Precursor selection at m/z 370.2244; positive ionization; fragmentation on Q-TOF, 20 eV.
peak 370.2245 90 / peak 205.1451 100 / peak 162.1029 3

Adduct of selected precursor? [M+H]+. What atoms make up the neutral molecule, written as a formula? C20H27N5O2. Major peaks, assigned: 205.1451 C11H17N4+, 162.1029 C9H12N3+. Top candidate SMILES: CCOc1ccccc1NC(=O)CN1CCCC(c2nncn2C2CC2)C1.
